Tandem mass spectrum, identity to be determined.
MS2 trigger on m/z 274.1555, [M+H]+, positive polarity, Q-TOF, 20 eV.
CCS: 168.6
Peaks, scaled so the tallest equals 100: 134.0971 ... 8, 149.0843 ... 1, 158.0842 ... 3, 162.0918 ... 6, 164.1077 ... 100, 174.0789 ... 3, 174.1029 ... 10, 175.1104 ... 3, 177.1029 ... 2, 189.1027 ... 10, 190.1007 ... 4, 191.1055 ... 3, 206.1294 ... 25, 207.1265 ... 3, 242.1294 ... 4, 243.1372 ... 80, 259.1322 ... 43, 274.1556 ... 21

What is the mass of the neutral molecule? 273.1477. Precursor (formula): C15H20N3O2+. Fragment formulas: 259.1322 C14H17N3O2+; 243.1372 C14H17N3O+; 242.1294 C14H16N3O+; 206.1294 C11H16N3O+; 174.1029 C10H12N3+; 164.1077 C10H14NO+; 162.0918 C10H12NO+; 134.0971 C9H12N+. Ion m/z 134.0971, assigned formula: C9H12N+. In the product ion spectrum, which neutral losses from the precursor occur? CH3 (a methyl radical) to 259.1322, CH4O (methanol) to 242.1294. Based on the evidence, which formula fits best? C15H19N3O2. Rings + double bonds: 8. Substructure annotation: methoxy; aniline nitrogen; benzene ring. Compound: N-[(5-cyclopropyl-1,2,4-oxadiazol-3-yl)methyl]-3-methoxy-2,4-dimethylaniline. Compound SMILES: c1(C2CC2)nc(CNc2ccc(C)c(OC)c2C)no1.
